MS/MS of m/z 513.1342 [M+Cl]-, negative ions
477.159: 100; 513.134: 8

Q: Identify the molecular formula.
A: C25H23FN4O5
Q: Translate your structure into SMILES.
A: COc1ccc(CCn2c(=O)c3ncccc3n(CC(=O)Nc3ccc(F)cc3)c2=O)cc1OC
Q: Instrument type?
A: Orbitrap ID-X
Q: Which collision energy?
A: NCE 15
